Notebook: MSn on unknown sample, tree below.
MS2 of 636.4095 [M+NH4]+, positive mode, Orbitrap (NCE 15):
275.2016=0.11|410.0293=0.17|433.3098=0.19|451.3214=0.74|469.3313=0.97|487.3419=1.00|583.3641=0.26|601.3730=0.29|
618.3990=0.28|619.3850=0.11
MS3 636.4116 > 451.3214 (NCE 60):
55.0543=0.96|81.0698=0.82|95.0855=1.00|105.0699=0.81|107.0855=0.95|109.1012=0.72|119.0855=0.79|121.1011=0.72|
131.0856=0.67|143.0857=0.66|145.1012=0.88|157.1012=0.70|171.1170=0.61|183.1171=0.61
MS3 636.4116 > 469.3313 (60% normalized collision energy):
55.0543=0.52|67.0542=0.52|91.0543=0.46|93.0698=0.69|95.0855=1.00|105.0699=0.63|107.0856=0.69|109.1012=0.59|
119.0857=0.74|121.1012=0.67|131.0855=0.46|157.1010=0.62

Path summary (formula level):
C35H58NO9+ -(C5H15NO6)-> C30H43O3+
C35H58NO9+ -(C5H13NO5)-> C30H45O4+
Question: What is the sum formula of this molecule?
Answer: C35H54O9
Question: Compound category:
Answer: Steroids and steroid derivatives / Cycloartanols and derivatives
Question: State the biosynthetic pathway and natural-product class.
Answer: Terpenoids; Triterpenoids
Question: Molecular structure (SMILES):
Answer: CC1CC2OC3(OC2C(C)(C)O)C1C1(C)CCC24CC25CCC(OC2OCC(O)C(O)C2O)C(C)(C)C5CC=C4C1(C)C3O
